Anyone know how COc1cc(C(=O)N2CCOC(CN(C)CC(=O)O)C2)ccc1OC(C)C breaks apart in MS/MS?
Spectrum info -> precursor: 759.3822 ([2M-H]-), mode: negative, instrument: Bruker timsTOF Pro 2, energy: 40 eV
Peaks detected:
| m/z | rel. int. | ion |
|---|---|---|
| 319.166 | 10 | C17H23N2O4- |
| 337.139 | 4 | C16H21N2O6- |
| 347.161 | 6 | C18H23N2O5- |
| 379.187 | 100 | C19H27N2O6- |
CCS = 268.3
